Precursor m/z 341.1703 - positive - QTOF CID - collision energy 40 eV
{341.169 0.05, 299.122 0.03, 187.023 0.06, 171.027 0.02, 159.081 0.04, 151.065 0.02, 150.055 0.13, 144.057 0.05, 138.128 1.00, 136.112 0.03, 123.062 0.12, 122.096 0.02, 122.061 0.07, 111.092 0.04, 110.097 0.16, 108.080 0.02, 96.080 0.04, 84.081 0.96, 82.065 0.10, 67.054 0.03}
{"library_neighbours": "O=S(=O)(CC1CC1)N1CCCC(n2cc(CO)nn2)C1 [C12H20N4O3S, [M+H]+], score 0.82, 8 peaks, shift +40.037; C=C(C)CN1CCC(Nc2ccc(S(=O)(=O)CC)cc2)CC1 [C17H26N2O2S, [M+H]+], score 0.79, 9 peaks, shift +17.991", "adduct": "[M+H]+", "candidate_formulas": "C17H25FN2O2S (+2.8 ppm), C17H20N6O2 (-5.1 ppm), C10H22F2N8OS (+7.3 ppm), C14H27Cl2FN4 (+9.8 ppm); 46 CHNOPSFCl formulas within 10 ppm", "formula": "C17H25FN2O2S", "fragments": "187.023 C8H8FO2S+; 138.128 C9H16N+; 123.062 C8H8F+; 111.092 C6H11N2+; 110.097 C7H12N+; 96.080 C6H10N+; 84.081 C5H10N+; 82.065 C5H8N+", "smiles": "Cc1cc(S(=O)(=O)NC2CCN(CC3CC3)CC2)cc(C)c1F", "name": "N-[1-(cyclopropylmethyl)piperidin-4-yl]-4-fluoro-3,5-dimethylbenzene-1-sulfonamide"}
